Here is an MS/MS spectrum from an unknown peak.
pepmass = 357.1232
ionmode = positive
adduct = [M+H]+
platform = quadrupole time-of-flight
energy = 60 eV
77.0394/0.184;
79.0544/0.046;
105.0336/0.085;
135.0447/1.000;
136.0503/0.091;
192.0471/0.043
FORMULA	C19H17FN2O4
SMILES	CN(Cc1ccc2c(c1)OCO2)C(=O)c1cc2c(cc1F)NC(=O)CC2
